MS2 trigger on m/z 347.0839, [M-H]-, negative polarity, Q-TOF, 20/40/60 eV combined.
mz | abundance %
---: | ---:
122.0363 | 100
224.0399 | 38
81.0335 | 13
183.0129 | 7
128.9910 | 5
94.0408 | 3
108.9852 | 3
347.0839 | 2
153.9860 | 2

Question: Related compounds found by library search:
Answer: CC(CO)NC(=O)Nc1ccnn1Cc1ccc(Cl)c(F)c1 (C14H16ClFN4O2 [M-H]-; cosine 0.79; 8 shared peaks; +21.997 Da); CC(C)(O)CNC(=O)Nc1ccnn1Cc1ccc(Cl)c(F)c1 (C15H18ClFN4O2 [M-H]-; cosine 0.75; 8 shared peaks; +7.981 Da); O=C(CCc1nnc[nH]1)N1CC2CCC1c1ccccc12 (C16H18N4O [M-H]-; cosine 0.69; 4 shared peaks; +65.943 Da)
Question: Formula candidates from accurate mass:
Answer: C15H14ClFN6O (+2.9 ppm), C13H16N8S2 (-7.9 ppm), C11H25ClN2O4S2 (-9.3 ppm); 109 CHNOPSFCl formulas within 10 ppm
Question: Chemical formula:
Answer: C15H14ClFN6O
Question: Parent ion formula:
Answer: C15H13ClFN6O-
Question: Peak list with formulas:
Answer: 224.0399 C10H8ClFN3-; 128.9910 C6H3ClF-; 122.0363 C5H4N3O-; 94.0408 C4H4N3-
Question: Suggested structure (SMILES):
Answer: O=C(Nc1c[nH]nc1C)Nc1ccnn1Cc1ccc(Cl)c(F)c1
